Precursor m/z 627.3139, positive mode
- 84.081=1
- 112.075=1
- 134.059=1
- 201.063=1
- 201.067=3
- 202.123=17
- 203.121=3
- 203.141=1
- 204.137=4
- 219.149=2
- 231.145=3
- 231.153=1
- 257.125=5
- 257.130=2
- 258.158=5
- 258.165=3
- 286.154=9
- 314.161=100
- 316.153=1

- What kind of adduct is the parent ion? [2M+H]+
- Which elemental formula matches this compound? C16H19N5O2
- Annotate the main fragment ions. 314.161 C16H20N5O2+, 204.137 C13H18NO+, 202.123 C13H16NO+, 201.067 C11H9N2O2+
- What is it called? N-{[4-(piperidine-1-carbonyl)phenyl]methyl}-1H-1,2,3-triazole-4-carboxamide
- SMILES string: O=C(NCc1ccc(C(=O)N2CCCCC2)cc1)c1c[nH]nn1
- Which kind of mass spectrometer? Bruker timsTOF Pro 2
- Which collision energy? 40 eV
- Collision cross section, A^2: 254.0
